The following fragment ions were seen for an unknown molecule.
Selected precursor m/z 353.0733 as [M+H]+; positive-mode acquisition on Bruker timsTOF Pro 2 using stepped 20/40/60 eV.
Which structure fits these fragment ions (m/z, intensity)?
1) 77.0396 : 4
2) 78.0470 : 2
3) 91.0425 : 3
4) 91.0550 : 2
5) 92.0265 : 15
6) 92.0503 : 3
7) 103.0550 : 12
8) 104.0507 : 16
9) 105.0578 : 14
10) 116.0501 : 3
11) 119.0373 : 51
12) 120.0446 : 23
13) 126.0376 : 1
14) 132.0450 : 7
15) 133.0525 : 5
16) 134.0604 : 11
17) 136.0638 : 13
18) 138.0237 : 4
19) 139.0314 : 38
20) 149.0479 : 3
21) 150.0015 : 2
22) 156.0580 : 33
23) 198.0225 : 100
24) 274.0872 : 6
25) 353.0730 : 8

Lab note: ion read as [M+H]+, so M = 353.0733 - 1.0073 = 352.0660 Da.
Formula: C16H17ClN2O3S, +3.4 ppm, RDBE 9 (one of 137 candidates at 10 ppm).
Observed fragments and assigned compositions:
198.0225 C8H8NO3S+, loss of C8H10ClN
156.0580 C8H11ClN+, loss of C8H7NO3S
139.0314 C8H8Cl+, loss of C8H10N2O3S
136.0638 C7H8N2O+, loss of C9H10ClO2S
120.0446 C7H6NO+, loss of C9H12ClNO2S
105.0578 C7H7N+, loss of C9H11ClNO3S
104.0507 C7H6N+, loss of C9H12ClNO3S
Likely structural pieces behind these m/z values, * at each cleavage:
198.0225 *C(=O)c1ccccc1NS(C)(=O)=O
156.0580 *NCCc1ccc(Cl)cc1
139.0314 *CCc1ccc(Cl)cc1
136.0638 *NC(=O)c1ccccc1N*
The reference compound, CS(=O)(=O)Nc1ccccc1C(=O)NCCc1ccc(Cl)cc1, has the formula C16H17ClN2O3S.
